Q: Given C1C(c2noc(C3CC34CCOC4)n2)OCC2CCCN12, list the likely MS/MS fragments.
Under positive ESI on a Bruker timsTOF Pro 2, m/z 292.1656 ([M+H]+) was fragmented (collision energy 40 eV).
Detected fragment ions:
ABUNDANT (over 30%): 96.081 [C6H10N+],98.097 [C6H12N+],126.092 [C7H12NO+] | LESS ABUNDANT (5 to 30%): 151.088 [C8H11N2O+],168.114 [C8H14N3O+],222.125 [C11H16N3O2+] | LOW ABUNDANCE (up to 5%): 124.077 [C7H10NO+]
CCS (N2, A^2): 177.5
